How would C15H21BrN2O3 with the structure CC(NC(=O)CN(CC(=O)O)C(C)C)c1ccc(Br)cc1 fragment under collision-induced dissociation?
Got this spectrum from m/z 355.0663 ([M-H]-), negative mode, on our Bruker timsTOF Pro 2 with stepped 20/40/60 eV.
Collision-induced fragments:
  Mz 78.9200 Int 82 = Br-
  Mz 86.0256 Int 6 = C3H4NO2-
  Mz 128.0710 Int 5 = C6H10NO2-
  Mz 154.9487 Int 3 = C6H4Br-
  Mz 156.0661 Int 5 = C7H10NO3-
  Mz 311.0777 Int 45 = C14H20BrN2O-
  Mz 355.0671 Int 100 = C15H20BrN2O3-
